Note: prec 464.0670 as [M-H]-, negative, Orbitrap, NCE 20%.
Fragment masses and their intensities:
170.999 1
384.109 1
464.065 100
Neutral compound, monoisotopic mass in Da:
465.0743
Parent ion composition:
C21H14N5O6S-
What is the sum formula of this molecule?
C21H15N5O6S
Compute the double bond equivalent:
17
Substructure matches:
nitro, sulfonic acid, benzene ring, pyrazole
Enter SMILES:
O=c1c(N=Nc2ccc(S(=O)(=O)O)cc2)c(-c2ccc([N+](=O)[O-])cc2)[nH]n1-c1ccccc1
Name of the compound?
PHPS1
